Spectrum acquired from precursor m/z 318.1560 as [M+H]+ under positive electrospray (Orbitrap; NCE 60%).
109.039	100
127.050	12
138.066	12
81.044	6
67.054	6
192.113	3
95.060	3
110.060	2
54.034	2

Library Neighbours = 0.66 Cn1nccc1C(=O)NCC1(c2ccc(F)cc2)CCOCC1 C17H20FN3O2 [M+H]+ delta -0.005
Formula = C15H19N5O3
Precursor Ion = C15H20N5O3+
Smiles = COc1cnc(OC2CCN(C(=O)c3cncn3C)CC2)nc1
